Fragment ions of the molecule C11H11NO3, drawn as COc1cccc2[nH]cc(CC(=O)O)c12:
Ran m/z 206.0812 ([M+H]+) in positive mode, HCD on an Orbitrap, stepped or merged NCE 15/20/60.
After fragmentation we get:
low (0-5%):
145.0519 [C9H7NO+]
mid (5-30%):
103.0539, 117.0569 [C8H7N+], 206.0806 [C11H12NO3+], 95.0488, 148.0754 [C9H10NO+]
high (30-100%):
160.0756 [C10H10NO+], 130.0648 [C9H8N+]
